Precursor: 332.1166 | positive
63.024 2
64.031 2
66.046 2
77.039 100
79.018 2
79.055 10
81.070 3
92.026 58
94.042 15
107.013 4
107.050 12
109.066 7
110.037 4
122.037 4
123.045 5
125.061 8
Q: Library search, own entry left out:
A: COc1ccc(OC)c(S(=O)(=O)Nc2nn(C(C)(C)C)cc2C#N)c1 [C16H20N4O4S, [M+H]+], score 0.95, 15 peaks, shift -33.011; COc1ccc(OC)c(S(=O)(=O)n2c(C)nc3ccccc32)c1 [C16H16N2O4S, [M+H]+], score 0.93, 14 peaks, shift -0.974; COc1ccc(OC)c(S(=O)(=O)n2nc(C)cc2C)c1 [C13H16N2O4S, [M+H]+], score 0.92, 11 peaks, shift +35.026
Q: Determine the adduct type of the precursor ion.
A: [M+H]+
Q: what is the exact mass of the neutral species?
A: 331.1090
Q: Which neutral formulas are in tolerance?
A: C14H21NO6S (+1.1 ppm), C11H20ClF2N3O4 (-5.2 ppm), C20H14FN3O (-8.4 ppm); 60 CHNOPSFCl formulas within 10 ppm
Q: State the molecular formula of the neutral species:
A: C14H21NO6S
Q: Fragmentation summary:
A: 94.042 C6H6O+, 92.026 C6H4O+, 77.039 C6H5+
Q: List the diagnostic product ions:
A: 77.039 = phenyl
Q: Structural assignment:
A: CCOC(=O)C(C)N(C)S(=O)(=O)c1cc(OC)ccc1OC
Q: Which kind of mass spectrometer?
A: Bruker timsTOF Pro 2
Q: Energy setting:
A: 60 eV
Q: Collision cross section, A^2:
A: 168.9
